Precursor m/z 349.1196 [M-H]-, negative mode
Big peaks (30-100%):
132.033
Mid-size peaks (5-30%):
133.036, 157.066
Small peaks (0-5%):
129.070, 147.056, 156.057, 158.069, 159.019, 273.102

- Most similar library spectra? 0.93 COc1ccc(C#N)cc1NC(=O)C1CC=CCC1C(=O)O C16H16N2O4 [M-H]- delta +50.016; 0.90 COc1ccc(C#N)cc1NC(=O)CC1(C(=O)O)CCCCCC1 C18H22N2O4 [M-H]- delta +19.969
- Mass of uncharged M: 350.1267
- What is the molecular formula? C20H18N2O4
- Molecular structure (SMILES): COc1ccc(C#N)cc1NC(=O)CC1(C(=O)O)Cc2ccccc2C1
- Which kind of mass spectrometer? Bruker timsTOF Pro 2
- Energy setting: 40 eV
- CCS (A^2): 196.0
